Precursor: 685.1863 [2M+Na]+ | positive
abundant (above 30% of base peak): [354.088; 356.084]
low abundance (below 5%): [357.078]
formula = C18H18ClNO3
instrument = Bruker timsTOF Pro 2
collision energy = 40 eV
ccs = 247.5
